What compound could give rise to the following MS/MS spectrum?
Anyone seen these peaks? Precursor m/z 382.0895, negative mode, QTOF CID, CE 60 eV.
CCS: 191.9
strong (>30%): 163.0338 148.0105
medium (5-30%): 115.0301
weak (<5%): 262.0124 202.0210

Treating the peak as [M+HCOO]- leaves a neutral of 382.0895 - 44.9982 = 337.0913 Da.
Formula: C15H19N3O2S2, -1.7 ppm, RDBE 8 (one of 83 candidates at 10 ppm).
Observed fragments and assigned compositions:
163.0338 C8H7N2S-, loss of C8H13NO4S
148.0105 C7H4N2S-, loss of C9H16NO4S
Annotation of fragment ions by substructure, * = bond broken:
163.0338 *c1cn(C)nc1-c1cccs1
148.0105 *c1cn(*)nc1-c1cccs1
Note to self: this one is Cn1cc(C(=O)NCC2(S(C)=O)CCC2)c(-c2cccs2)n1, C15H19N3O2S2.
